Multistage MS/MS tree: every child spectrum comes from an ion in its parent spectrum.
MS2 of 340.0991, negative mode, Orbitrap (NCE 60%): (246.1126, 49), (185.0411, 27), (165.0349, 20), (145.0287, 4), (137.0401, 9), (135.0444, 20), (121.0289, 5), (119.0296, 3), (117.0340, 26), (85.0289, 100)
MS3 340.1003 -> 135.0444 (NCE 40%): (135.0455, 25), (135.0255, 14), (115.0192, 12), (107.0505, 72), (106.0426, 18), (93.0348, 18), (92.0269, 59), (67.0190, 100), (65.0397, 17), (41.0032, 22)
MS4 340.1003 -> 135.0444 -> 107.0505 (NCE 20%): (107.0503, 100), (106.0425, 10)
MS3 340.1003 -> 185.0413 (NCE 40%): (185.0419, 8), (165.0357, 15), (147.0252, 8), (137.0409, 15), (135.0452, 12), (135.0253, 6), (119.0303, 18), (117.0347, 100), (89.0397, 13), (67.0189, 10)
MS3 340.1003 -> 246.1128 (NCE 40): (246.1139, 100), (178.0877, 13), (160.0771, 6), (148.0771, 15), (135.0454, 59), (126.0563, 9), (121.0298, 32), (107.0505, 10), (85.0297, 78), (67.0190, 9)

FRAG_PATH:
C16H16F2NO5- -(C8H9F2NO3)-> C8H7O2- -(CO)-> C7H7O-
C16H16F2NO5- -(C2F2O2)-> C14H16NO3-
{"adduct": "[M-H]-", "formula": "C16H17F2NO5", "smiles": "O=C(O)C1(C(=O)N2CCOC(c3cccc(OC(F)F)c3)C2)CC1"}
